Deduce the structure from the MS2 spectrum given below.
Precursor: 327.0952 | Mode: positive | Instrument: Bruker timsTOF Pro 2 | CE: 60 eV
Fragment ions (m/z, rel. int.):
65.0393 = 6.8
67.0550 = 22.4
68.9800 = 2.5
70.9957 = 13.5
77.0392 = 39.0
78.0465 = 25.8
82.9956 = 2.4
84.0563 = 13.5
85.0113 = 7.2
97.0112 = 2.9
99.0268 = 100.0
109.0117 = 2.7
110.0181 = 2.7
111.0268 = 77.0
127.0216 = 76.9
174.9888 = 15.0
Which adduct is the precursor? [M+H]+. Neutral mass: 326.0871. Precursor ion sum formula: C13H19N4O2S2+. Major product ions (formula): 174.9888 C6H7O2S2+, 111.0268 C6H7S+, 99.0268 C5H7S+, 84.0563 C3H6N3+. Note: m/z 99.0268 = C5H7S+. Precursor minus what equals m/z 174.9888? C7H12N4. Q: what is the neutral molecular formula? C13H18N4O2S2. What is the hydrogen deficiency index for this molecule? 7. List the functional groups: sulfonamide; pyrrolidine; thiophene. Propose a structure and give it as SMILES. O=S(=O)(c1sc(C)cc1C)N1CCCC1c1nncn1C.
